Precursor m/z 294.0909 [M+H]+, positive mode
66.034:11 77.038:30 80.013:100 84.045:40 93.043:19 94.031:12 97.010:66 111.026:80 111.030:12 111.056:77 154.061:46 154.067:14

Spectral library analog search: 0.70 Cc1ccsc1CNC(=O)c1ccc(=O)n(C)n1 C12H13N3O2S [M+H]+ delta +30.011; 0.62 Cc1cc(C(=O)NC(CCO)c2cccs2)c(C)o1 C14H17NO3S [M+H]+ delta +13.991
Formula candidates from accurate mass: C13H15N3O3S (+0.7 ppm), C11H17F2N3S2 (+1.5 ppm), C9H18ClF2NO5 (-1.8 ppm); 44 CHNOPSFCl formulas within 10 ppm
Which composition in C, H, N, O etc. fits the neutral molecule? C13H15N3O3S
Best-matching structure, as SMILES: C(CO)C(NC(=O)c1ccc(=O)n(C)n1)c1cccs1
Instrument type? Bruker timsTOF Pro 2
Collision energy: 60 eV
Collision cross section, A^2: 172.2
